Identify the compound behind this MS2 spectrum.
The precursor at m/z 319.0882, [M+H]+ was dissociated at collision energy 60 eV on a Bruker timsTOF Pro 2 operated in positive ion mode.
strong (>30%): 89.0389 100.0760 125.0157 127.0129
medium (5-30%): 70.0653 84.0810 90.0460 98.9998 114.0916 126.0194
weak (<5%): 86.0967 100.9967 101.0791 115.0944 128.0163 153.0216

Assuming [M+H]+, what neutral mass results? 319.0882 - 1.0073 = 318.0809 Da.
formula_candidates=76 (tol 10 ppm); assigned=C13H19ClN2O3S; error=+1.4 ppm; rdbe=5
The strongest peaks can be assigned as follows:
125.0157 C7H6Cl+, loss of C6H14N2O3S; chlorobenzyl
114.0916 C6H12NO+, loss of C7H8ClNO2S
100.0760 C5H10NO+, loss of C8H10ClNO2S; methylene-morpholinium
89.0389 C7H5+, loss of C6H15ClN2O3S
84.0810 C5H10N+, loss of C8H10ClNO3S
70.0653 C4H8N+, loss of C9H12ClNO3S
Here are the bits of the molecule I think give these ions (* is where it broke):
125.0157 *c1ccc(Cl)c(C)c1
114.0916 *CCN1CCOCC1
100.0760 *CN1CCOCC1
89.0389 *c1ccc(*)c(C)c1
Result: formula C13H19ClN2O3S, SMILES Cc1cc(S(=O)(=O)NCCN2CCOCC2)ccc1Cl
